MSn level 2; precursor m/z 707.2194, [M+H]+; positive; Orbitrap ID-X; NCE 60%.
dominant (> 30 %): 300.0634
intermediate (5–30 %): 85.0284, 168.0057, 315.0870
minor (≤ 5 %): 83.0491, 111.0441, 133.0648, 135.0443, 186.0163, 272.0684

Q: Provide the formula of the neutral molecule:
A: C33H38O17
Q: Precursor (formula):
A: C33H39O17+
Q: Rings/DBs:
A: 15
Q: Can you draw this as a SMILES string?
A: COc1ccc(-c2cc(=O)c3c(O)c(OC)c(OC4OC(COC5OC(C)C(O)C(OC(C)=O)C5OC(C)=O)C(O)C(O)C4O)cc3o2)cc1
Q: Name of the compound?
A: Isolinariinn C
